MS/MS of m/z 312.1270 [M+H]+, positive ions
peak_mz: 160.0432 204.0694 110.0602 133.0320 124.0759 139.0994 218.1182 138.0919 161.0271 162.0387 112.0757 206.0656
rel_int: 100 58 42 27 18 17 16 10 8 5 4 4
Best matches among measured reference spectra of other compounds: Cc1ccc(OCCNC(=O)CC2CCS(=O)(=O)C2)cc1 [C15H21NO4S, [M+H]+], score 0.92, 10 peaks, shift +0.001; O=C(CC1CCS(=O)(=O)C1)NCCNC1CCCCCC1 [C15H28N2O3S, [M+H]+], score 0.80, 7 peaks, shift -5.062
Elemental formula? C15H21NO4S
Functional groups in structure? amide; sulfone; benzene ring
Proposed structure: Cc1cccc(OCCNC(=O)CC2CCS(=O)(=O)C2)c1
Which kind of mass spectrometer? Bruker timsTOF Pro 2
Collision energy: 40 eV
CCS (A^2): 175.1
